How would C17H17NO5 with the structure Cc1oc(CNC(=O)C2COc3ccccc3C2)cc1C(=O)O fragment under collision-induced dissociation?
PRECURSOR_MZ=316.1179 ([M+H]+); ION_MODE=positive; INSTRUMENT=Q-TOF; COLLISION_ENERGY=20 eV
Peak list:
121.0288=4.0, 133.0652=8.1, 139.0396=100.0, 161.0602=13.7, 178.0866=4.0, 190.0870=8.4
Collision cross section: 176.1
